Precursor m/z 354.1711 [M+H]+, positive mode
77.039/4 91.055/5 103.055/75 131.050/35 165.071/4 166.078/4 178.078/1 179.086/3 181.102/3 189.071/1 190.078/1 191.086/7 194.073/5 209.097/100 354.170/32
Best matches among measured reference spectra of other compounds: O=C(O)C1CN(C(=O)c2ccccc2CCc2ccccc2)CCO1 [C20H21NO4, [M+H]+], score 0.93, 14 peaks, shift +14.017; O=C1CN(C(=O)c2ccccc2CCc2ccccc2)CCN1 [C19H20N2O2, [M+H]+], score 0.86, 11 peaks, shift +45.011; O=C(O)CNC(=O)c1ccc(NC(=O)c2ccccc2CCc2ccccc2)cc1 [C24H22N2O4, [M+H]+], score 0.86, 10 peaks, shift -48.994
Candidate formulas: C21H23NO4 (+3.2 ppm), C16H24ClN5O2 (+5.6 ppm), C14H28FN3O2S2 (+8.9 ppm); 50 CHNOPSFCl formulas within 10 ppm
Best-fit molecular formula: C21H23NO4
Key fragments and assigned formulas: 209.097 C15H13O+; 131.050 C9H7O+; 103.055 C8H7+
Precursor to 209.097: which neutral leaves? C6H11NO3
Translate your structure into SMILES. O=C(O)CC1CN(C(=O)c2ccccc2CCc2ccccc2)CCO1
MS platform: Bruker timsTOF Pro 2
Energy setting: stepped 20/40/60 eV
Collision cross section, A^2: 178.6
